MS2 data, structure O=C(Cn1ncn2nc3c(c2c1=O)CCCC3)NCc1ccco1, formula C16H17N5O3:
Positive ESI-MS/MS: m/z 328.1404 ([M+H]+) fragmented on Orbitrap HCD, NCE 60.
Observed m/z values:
81.0333 999 C5H5O+
203.0927 241 C10H11N4O+
53.0385 145 C4H5+
167.0815 50
149.0709 50
